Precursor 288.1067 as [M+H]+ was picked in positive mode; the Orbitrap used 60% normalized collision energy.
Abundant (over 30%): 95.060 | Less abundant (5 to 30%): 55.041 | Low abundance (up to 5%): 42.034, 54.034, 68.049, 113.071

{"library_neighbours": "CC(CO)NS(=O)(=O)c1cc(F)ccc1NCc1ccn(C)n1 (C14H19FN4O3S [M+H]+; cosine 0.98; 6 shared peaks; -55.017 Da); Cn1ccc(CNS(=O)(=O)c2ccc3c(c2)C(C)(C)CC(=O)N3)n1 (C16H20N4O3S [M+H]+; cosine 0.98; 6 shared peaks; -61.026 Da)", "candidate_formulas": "C11H12F3N5O (+0.1 ppm), C10H23Cl2N3S (+1.6 ppm), C11H20F3NS2 (+1.7 ppm), C8H22ClN5S2 (-3.8 ppm); 16 CHNOPSFCl formulas within 5 ppm", "formula": "C11H12F3N5O", "fragments": "95.060 C5H7N2+; 42.034 C2H4N+", "smiles": "Cn1ccc(CNC(=O)c2cc(C(F)(F)F)n(C)n2)n1", "name": "1-methyl-N-[(1-methyl-1H-pyrazol-3-yl)methyl]-5-(trifluoromethyl)-1H-pyrazole-3-carboxamide"}
